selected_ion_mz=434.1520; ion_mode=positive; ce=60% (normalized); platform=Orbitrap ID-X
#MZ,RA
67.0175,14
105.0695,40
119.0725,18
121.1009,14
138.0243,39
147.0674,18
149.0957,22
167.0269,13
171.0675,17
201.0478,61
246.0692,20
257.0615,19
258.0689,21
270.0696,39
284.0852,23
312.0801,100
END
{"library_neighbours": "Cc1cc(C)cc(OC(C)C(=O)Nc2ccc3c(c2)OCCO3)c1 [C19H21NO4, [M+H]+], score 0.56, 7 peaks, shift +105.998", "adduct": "[M+H]+", "formula": "C24H23N3O3S", "fragments": "312.0801 C16H14N3O2S+, 201.0478 C11H9N2S+, 105.0695 C8H9+", "groups": "amide, benzene ring, thiazole, pyrimidine", "smiles": "Cc1ccc(C)c(OC(C)C(=O)Nc2ccc(-c3csc4nc(C)cc(=O)n34)cc2)c1"}
